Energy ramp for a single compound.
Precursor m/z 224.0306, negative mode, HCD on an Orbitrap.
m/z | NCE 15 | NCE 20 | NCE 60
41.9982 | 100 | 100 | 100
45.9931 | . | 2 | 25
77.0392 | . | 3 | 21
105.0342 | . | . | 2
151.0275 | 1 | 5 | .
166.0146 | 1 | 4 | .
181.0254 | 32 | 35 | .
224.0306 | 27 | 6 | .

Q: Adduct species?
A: [M-H]-
Q: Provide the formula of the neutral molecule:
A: C8H7N3O5
Q: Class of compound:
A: Benzene and substituted derivatives / Toluenes
Q: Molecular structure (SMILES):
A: Cc1c(C(N)=O)cc([N+](=O)[O-])cc1[N+](=O)[O-]
Q: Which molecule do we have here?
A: dinitolmide
